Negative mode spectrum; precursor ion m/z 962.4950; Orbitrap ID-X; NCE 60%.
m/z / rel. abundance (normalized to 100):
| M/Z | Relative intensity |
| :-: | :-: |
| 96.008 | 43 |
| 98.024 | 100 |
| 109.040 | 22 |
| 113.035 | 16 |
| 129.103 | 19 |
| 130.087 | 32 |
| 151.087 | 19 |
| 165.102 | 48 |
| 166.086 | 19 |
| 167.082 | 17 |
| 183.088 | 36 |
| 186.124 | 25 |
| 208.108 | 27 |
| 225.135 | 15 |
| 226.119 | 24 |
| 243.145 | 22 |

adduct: [M-H]-
neutral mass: 963.5025
formula: C43H69N11O14
groups: carboxylic acid; amide; phenol; alcohol; primary amine; benzene ring
name: Carcinoembryonic Antigen CEA
smiles: CC(C)CC(NC(=O)C(CC(N)=O)NC(=O)C(CC(C)C)NC(=O)C(CC(N)=O)NC(=O)C(C)NC(=O)CNC(=O)C(CO)NC(=O)C(CC(C)C)NC(=O)C(N)Cc1ccc(O)cc1)C(=O)O
